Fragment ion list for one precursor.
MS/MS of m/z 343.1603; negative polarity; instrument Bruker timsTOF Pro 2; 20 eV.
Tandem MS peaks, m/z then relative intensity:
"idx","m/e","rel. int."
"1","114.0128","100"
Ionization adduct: [M-H]-
What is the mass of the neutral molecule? 344.1671
Annotated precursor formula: C18H23N4OS-
Fragment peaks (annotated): 114.0128 C3H4N3S-
Deduce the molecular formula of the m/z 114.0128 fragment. C3H4N3S-
What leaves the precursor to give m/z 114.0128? C15H19NO
What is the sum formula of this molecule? C18H24N4OS
RDB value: 9
Which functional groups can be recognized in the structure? amide; thioether; benzene ring; pyrrolidine
Assigned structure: Cc1cc(C)cc(C2CCCN2C(=O)CCSc2nnc(C)[nH]2)c1
